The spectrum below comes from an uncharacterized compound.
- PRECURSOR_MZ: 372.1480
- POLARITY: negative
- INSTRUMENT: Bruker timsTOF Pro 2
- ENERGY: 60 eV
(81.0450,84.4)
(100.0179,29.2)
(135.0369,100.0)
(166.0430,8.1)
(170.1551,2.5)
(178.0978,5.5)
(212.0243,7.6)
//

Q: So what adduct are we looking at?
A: [M+HCOO]-
Q: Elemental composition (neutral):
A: C17H18FN5O
Q: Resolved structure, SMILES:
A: Cn1cc(C(=O)NC2CCN(c3ccc(C#N)cc3F)CC2)cn1
